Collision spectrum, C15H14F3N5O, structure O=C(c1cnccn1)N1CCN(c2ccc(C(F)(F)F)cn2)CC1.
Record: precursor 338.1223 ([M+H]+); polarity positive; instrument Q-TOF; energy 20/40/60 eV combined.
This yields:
major, > 30 %: 189.0642 [C8H8F3N2+]	318.1173 [C15H14F2N5O+]	338.1233 [C15H15F3N5O+] | moderate, 5–30 %: 79.0298	106.0405	107.0249 [C5H3N2O+]	146.0218 [C6H3F3N+]	150.0668 [C7H8N3O+]	169.0581	176.0824 [C9H10N3O+]	295.0813 [C13H10F3N4O+] | minor, ≤ 5 %: 142.0467	162.0533	163.0492 [C6H6F3N2+]	320.1129 [C15H13F3N5+]
